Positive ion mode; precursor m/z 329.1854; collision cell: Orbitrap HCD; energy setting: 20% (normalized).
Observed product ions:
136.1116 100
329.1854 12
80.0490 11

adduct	[M+H]+
neutral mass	328.1787
formula	C19H24N2O3
fragments	136.1116 C9H14N+, 80.0490 C5H6N+
groups	amide, benzene ring
name	N-(3,4-dihydro-2H-1,5-benzodioxepin-7-yl)-4-methyl-2-(1H-pyrrol-1-yl)pentanamide
smiles	N(C(=O)C(CC(C)C)n1cccc1)c1ccc2c(c1)OCCCO2
